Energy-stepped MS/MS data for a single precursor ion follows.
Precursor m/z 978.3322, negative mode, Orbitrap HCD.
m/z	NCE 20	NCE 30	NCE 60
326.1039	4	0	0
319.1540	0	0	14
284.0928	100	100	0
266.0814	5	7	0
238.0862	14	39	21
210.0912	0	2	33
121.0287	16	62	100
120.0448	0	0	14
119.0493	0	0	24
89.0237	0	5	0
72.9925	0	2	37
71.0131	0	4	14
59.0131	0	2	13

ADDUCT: [M+Cl]-
FRAGMENTS: 284.0928 C16H14NO4-; 120.0448 C7H6NO-
FORMULA: C50H57NO17
SMILES: CC(=O)OC12COC1CC(OC1OCC(O)C(O)C1O)C1(C)C(=O)C(O)C3=C(C)C(OC(=O)C(O)C(NC(=O)c4ccccc4)c4ccccc4)CC(O)(C(OC(=O)c4ccccc4)C21)C3(C)C
NAME: 10-Deacetyl-7-xylosyl Paclitaxel
